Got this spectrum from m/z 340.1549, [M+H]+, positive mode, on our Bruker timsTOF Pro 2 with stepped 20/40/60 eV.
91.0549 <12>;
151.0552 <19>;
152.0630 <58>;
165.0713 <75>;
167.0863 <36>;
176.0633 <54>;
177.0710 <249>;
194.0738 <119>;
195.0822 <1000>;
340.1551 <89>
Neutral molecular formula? C20H21NO4. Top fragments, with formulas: 195.0822 C14H11O+; 194.0738 C14H10O+; 177.0710 C14H9+. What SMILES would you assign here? O=C(O)CC1CN(C(=O)c2ccccc2Cc2ccccc2)CCO1.
